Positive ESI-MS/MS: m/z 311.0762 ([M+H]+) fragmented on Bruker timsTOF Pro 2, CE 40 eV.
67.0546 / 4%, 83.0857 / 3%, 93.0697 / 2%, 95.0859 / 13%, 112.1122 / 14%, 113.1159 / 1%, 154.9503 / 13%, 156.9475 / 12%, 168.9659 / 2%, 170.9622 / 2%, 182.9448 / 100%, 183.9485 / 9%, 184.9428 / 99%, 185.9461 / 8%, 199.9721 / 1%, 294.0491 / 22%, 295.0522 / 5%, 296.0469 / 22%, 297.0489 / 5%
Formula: C14H19BrN2O
Fragments: 294.0491 C14H17BrNO+, 182.9448 C7H4BrO+, 154.9503 C6H4Br+, 112.1122 C7H14N+, 95.0859 C7H11+
Smiles: CC1CCCN(C(=O)c2ccccc2Br)C1CN
